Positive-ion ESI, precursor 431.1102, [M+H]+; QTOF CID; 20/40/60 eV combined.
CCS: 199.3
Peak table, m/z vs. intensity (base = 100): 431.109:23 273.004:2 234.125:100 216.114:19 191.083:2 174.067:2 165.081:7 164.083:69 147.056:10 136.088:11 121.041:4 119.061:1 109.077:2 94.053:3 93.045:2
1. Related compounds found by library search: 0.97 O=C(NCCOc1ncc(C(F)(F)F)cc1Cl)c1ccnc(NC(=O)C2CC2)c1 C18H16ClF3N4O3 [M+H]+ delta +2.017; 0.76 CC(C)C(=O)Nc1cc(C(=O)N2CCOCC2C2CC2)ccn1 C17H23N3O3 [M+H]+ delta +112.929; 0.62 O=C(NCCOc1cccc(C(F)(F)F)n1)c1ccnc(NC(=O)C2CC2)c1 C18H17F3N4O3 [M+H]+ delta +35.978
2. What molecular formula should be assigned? C18H18ClF3N4O3
3. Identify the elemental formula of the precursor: C18H19ClF3N4O3+
4. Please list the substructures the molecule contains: amide, pyridine, trifluoromethyl, aryl chloride
5. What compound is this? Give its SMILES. CC(C)C(=O)Nc1cc(C(=O)NCCOc2ncc(C(F)(F)F)cc2Cl)ccn1
6. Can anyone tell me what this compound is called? N-(2-{[3-chloro-5-(trifluoromethyl)pyridin-2-yl]oxy}ethyl)-2-(2-methylpropanamido)pyridine-4-carboxamide
